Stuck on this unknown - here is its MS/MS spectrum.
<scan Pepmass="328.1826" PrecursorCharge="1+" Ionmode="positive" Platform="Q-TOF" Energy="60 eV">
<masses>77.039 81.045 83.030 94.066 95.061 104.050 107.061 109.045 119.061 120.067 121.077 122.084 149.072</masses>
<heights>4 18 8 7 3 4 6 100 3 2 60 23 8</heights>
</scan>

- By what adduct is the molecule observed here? [M+H]+
- Identify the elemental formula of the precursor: C19H23FN3O+
- For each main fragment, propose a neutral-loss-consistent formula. 149.072 C8H9N2O+, 122.084 C7H10N2+, 109.045 C7H6F+, 107.061 C6H7N2+, 81.045 C4H5N2+
- Formula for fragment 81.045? C4H5N2+
- From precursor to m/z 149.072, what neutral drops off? C11H14FN
- Which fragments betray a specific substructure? 109.045 = fluorobenzyl, 77.039 = phenyl
- Formula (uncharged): C19H22FN3O
- Index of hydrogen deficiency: 10
- What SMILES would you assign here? O=C(C1CCc2cncn2C1)N(Cc1ccccc1F)C1CCC1
